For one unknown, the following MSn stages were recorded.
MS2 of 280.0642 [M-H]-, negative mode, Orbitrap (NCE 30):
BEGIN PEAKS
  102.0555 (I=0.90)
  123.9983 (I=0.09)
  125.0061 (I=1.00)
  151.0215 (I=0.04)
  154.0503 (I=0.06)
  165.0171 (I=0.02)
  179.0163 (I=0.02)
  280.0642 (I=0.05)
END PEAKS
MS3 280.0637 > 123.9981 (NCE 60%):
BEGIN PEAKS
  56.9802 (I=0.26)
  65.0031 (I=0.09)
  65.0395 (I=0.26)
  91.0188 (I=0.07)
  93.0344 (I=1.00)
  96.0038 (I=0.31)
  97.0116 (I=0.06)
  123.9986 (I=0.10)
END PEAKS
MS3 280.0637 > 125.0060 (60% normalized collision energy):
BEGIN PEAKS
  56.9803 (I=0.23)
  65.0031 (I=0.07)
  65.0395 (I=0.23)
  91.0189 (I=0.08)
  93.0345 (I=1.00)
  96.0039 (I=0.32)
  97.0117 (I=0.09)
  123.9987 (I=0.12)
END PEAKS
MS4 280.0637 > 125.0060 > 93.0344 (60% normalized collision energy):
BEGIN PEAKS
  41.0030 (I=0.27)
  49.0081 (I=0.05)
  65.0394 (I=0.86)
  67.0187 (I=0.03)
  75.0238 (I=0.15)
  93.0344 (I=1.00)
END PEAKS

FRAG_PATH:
C13H14NO4S- -(C7H10NO3)-> C6H4OS-
C13H14NO4S- -(C7H9NO3)-> C6H5OS- -(S)-> C6H5O-
Question: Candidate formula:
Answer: C13H15NO4S
Question: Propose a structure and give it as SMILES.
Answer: C(=O)(NC(C)(C)C(=O)O)C1CSc2ccccc2O1
